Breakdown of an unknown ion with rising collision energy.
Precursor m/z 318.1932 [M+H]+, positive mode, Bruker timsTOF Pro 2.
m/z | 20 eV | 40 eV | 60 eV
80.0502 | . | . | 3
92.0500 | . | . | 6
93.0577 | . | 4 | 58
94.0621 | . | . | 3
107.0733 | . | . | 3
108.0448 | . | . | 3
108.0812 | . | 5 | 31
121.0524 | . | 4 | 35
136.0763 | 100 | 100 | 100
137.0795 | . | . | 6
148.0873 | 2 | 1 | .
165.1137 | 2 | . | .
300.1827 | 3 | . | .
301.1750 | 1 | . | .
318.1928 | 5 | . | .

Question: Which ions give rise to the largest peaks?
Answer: 136.0763 C8H10NO+, 108.0812 C7H10N+, 93.0577 C6H7N+
Question: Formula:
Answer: C16H23N5O2
Question: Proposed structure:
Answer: CCc1c(C(=O)NCC2CC(c3nnc[nH]3)CC2O)ccn1C
